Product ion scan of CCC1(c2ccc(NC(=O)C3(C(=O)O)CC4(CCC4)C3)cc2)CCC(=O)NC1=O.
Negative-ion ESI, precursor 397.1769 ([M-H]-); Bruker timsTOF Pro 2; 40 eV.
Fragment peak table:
5 to 30%:
188.1076 [C12H14NO-]
over 30%:
202.0752 [C11H10N2O2-] / 231.1143 [C13H15N2O2-]
Collision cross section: 220.3
